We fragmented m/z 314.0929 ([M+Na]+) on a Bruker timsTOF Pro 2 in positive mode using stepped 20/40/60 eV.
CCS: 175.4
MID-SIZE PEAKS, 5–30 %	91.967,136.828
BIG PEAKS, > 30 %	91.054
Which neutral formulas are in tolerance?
C14H17N3O2S (-1.6 ppm), C11H18FN3O3S (-5.5 ppm), C10H13N9S (+7.6 ppm); 37 CHNOPSFCl formulas within 10 ppm
Composition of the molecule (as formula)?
C14H17N3O2S
Main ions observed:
91.054 C7H7+
Best-matching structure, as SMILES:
Cc1ccnc(CNS(=O)(=O)c2ccccc2CC)n1
